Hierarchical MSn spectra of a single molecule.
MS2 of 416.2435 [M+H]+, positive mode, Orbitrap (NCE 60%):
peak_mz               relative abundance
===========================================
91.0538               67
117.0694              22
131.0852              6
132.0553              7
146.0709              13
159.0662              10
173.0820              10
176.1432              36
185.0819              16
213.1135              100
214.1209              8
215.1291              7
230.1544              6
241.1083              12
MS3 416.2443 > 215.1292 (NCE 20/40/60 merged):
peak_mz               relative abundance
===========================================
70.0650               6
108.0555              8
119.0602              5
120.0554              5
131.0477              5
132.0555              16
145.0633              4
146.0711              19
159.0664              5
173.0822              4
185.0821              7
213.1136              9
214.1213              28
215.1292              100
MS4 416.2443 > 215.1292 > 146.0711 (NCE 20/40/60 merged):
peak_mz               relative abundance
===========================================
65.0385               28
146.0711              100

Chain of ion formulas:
C25H30N5O+ -(C13H15NO)-> C12H15N4+
Q: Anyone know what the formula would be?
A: C25H29N5O
Q: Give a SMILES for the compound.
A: c1ccccc1CC1CCN(C(=O)C2CCCN(c3cnc4nccnc4c3)C2)CC1
Q: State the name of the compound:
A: 3-(4-BENZYLPIPERIDINE-1-CARBONYL)-1-{PYRIDO[2,3-B]PYRAZIN-7-YL}PIPERIDINE
